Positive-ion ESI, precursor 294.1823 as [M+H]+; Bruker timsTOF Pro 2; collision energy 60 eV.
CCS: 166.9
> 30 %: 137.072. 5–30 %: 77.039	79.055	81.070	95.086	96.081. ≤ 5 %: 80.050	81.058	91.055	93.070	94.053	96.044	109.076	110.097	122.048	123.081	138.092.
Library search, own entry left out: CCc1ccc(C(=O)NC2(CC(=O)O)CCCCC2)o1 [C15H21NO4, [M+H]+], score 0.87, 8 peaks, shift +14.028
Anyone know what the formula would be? C15H23N3O3
Which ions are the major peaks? 137.072 C7H9N2O+; 96.081 C6H10N+; 95.086 C7H11+; 79.055 C6H7+; 77.039 C6H5+
Please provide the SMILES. Cc1nn(C)c(C)c1C(=O)N1CCCC(CCC(=O)O)C1
